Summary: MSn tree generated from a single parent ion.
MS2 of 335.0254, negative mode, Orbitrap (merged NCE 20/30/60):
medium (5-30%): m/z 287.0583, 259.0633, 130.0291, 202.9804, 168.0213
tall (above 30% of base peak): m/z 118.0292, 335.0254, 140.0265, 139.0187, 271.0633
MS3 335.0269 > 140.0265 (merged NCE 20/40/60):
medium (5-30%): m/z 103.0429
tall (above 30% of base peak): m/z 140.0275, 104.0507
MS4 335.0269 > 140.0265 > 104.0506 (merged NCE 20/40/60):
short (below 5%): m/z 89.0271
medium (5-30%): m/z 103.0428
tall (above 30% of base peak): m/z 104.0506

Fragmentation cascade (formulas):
C15H12ClN2O3S- -(C8H5NO3S)-> C7H7ClN- -(ClH)-> C7H6N-
{"adduct": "[M-H]-", "formula": "C15H13ClN2O3S", "smiles": "Cc1ccc(NS(=O)(=O)Cc2noc3ccccc23)c(Cl)c1"}
